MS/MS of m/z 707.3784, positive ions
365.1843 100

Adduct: [2M+Na]+
Formula: C20H26N2O3
Fragments: 365.1843 C20H26N2NaO3+
Instrument: Bruker timsTOF Pro 2
Collision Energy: 60 eV
Ccs: 258.0
